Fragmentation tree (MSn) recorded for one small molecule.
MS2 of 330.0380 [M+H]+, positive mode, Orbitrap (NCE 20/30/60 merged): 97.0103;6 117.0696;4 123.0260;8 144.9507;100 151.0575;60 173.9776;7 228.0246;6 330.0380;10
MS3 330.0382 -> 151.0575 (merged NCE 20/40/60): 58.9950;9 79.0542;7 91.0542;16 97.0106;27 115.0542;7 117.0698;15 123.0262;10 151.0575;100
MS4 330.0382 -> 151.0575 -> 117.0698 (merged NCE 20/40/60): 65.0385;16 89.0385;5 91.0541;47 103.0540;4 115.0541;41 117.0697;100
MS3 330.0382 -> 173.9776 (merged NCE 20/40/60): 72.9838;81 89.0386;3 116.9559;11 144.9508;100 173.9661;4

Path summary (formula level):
C14H17ClNO2S2+ -(C5H6ClNO2S)-> C9H11S+ -(H2S)-> C9H9+
C14H17ClNO2S2+ -(C8H12OS)-> C6H5ClNOS+
1. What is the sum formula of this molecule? C14H16ClNO2S2
2. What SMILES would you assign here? c1csc(C(CCO)CCNC(=O)c2ccc(Cl)s2)c1
